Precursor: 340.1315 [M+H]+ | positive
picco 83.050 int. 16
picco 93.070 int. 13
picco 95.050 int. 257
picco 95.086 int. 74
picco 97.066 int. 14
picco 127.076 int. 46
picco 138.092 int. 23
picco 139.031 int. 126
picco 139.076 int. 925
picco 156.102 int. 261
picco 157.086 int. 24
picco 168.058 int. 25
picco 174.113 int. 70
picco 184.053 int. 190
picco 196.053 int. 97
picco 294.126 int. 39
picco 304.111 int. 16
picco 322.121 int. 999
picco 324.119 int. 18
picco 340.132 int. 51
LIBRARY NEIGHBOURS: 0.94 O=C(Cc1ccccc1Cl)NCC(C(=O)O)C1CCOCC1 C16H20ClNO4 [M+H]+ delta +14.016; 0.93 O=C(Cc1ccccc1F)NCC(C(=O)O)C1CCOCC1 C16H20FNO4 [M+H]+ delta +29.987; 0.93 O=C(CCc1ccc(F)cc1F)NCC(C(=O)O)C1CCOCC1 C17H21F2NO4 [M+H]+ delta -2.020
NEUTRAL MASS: 339.1237
CANDIDATE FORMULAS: C17H22ClNO4 (+1.4 ppm), C14H24F2NO2PS (+2.6 ppm), C16H17N7S (-7.1 ppm); 59 CHNOPSFCl formulas within 10 ppm
FORMULA: C17H22ClNO4
FRAGMENTS: 322.121 C17H21ClNO3+; 156.102 C8H14NO2+; 139.076 C8H11O2+
SMILES: Cc1cccc(CC(=O)NCC(C(=O)O)C2CCOCC2)c1Cl
INSTRUMENT: Bruker timsTOF Pro 2
COLLISION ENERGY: 20 eV
CCS: 174.7
